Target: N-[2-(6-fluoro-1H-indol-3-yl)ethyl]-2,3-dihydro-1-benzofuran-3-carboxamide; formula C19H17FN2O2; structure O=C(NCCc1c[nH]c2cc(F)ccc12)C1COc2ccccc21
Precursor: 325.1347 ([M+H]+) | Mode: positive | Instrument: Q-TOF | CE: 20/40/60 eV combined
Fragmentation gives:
325.1357; 3 | 162.0717; 100 | 161.0641; 8 | 146.0430; 2 | 145.0450; 2 | 142.0655; 4 | 135.0580; 8 | 133.0451; 2 | 119.0497; 5 | 115.0546; 12 | 91.0547; 7
CCS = 173.1
